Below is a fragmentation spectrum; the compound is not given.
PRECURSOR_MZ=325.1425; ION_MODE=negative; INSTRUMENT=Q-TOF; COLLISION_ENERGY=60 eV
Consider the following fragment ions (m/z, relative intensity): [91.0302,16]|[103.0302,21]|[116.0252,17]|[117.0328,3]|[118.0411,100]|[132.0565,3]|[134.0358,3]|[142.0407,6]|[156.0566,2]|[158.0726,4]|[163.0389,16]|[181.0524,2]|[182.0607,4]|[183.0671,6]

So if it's [M-H]-, the molecule itself is 325.1425 + 1.0073 = 326.1498 Da.
Taking C16H18N6O2 from the 48 candidates at 10 ppm (+2.0 ppm error, RDBE 11).
Can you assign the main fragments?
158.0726 C9H8N3-, loss of C7H9N3O2
142.0407 C8H4N3-, loss of C8H13N3O2
132.0565 C7H6N3-, loss of C9H11N3O2
118.0411 C6H4N3-, loss of C10H13N3O2
116.0252 C6H2N3-, loss of C10H15N3O2
103.0302 C6H3N2-, loss of C10H14N4O2
91.0302 C5H3N2-, loss of C11H14N4O2
Note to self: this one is Cn1c(N2CCC(Nc3ccc(C#N)nc3)C2)cc(=O)n(C)c1=O, C16H18N6O2.
